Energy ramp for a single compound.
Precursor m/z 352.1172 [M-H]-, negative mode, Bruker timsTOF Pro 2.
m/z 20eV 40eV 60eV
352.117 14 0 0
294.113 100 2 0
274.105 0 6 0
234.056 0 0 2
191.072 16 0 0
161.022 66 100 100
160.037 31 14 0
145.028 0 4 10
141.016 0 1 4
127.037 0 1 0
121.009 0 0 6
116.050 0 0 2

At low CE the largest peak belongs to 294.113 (C18H16NO3-); by high CE, 161.022 (C7H4F3O-) is largest.
1. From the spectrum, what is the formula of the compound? C18H18F3NO3
2. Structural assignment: COCc1cccc(CNC(=O)COc2ccc(C(F)(F)F)cc2)c1
